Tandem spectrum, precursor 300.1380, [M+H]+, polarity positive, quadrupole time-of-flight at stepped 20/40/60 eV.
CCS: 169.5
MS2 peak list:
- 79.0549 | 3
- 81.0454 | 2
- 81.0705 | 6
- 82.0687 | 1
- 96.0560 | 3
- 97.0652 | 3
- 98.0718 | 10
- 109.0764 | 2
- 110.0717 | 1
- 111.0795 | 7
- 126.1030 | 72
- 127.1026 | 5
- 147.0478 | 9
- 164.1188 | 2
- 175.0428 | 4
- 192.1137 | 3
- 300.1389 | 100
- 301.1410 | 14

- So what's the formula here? C13H21N3O3S
- Any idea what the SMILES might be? C1CCC(CC(=O)Nc2cc(CC)nn2C)CS1(=O)=O
- Annotated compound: 2-(1,1-dioxo-1lambda6-thian-3-yl)-N-(3-ethyl-1-methyl-1H-pyrazol-5-yl)acetamide
